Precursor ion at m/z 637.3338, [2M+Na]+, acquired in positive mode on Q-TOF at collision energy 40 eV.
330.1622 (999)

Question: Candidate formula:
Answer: C16H25N3OS
